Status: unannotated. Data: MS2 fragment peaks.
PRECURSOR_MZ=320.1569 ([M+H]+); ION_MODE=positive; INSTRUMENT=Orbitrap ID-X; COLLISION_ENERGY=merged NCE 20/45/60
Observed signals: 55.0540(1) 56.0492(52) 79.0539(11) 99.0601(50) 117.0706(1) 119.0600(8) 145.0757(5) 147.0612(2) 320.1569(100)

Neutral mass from [M+H]+: 320.1569 - 1.0073 = 319.1496 Da.
Mass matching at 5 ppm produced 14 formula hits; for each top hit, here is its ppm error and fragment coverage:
C17H19F2N3O 0.0 ppm, 100%
C19H23ClFN -2.1 ppm, 87%
C14H20F3N3O2 -3.6 ppm, 96%
C20H18FN3 +3.6 ppm, 97%
C10H16F3N9 +4.8 ppm, 97%
The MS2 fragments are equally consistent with C17H19F2N3O and with C20H18FN3; C17H19F2N3O is the formula (0.0 ppm, RDBE 9).
Proposed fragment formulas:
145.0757 C9H9N2+, loss of C8H11F2NO
119.0600 C7H7N2+, loss of C10H13F2NO
99.0601 C6H8F+, loss of C11H12FN3O
79.0539 C6H7+, loss of C11H13F2N3O
56.0492 C3H6N+, loss of C14H14F2N2O
Cleaved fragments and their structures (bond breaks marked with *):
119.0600 *n1cnc2ccccc21
56.0492 *C1CN(*)C1
Hence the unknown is O=C(C1CCC(F)(F)CC1)N1CC(n2cnc3ccccc32)C1, corresponding to C17H19F2N3O.
